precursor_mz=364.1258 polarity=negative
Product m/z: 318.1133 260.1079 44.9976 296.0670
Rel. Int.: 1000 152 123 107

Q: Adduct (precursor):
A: [M+Cl]-
Q: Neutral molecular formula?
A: C18H23N3OS
Q: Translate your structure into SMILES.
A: O=C(NCc1ccccc1)NCC(c1ccsc1)N1CCCC1
Q: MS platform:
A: Orbitrap ID-X
Q: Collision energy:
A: 20% (normalized)
